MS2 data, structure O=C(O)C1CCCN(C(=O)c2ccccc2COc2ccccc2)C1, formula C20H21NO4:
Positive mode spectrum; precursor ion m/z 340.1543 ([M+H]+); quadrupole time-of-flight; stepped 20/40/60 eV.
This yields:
91.0547  471 C7H7+ / 119.0496  431 C8H7O+ / 130.0869  119 C6H12NO2+ / 134.0603  32 C8H8NO+ / 146.0605  206 C9H8NO+ / 155.0860  52 C12H11+ / 165.0706  107 C13H9+ / 183.0808  64 C13H11O+ / 193.0653  51 C14H9O+ / 211.0760  469 C14H11O2+ / 246.1131  1000 C14H16NO3+ / 340.1548  88 C20H22NO4+
